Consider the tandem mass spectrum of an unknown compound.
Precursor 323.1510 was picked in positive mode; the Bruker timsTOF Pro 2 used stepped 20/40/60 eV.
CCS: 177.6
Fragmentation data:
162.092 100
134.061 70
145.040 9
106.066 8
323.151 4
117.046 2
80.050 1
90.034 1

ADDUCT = [M+H]+
NEUTRAL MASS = 322.1430
PRECURSOR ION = C18H19N4O2+
FRAGMENTS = 162.092 C10H12NO+, 145.040 C8H5N2O+, 134.061 C8H8NO+, 106.066 C7H8N+
FORMULA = C18H18N4O2
RDBE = 12
GROUPS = amide, benzene ring, pyridine, pyrazole
SMILES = O=C(NC1CCCOC1c1ccncc1)c1cccc2cn[nH]c12
NAME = N-[(2R,3S)-2-(pyridin-4-yl)oxan-3-yl]-1H-indazole-7-carboxamide
